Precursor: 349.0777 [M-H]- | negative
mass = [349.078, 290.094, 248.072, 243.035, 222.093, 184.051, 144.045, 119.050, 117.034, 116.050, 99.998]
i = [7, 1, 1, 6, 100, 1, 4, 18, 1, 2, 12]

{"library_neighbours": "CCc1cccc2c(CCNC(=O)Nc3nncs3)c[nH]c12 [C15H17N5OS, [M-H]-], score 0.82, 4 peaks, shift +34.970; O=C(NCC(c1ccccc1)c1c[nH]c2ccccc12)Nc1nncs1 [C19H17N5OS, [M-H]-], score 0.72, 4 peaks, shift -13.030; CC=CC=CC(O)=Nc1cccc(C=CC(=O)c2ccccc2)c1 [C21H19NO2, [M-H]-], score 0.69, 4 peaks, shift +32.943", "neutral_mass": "350.0837", "formula": "C18H14N4O2S", "groups": "urea; benzene ring; furan", "smiles": "O=C(Nc1nncs1)NC(c1ccccc1)c1cc2ccccc2o1", "instrument": "Bruker timsTOF Pro 2", "collision_energy": "20/40/60 eV combined", "ccs": "191.5"}
